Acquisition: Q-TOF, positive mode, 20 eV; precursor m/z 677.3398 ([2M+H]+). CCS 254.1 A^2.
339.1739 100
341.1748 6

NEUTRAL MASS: 338.1664
FORMULA: C17H26N2O3S
